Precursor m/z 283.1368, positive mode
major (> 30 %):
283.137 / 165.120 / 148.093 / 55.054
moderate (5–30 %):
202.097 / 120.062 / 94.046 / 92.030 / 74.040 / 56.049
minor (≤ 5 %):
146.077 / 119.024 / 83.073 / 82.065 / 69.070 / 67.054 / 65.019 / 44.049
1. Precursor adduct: [M+H]+
2. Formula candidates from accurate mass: C8H22N6OS2 (-0.5 ppm), C13H16F2N4O (+1.1 ppm), C10H17F3N4O2 (-3.0 ppm); 8 CHNOPSFCl formulas within 5 ppm
3. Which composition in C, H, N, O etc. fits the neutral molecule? C13H16F2N4O
4. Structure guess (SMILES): N#Cc1ccc(C(=O)NC2CCN(CC(F)F)CC2)[nH]1
5. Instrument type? Orbitrap ID-X
6. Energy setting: NCE 20/30/45/60 merged
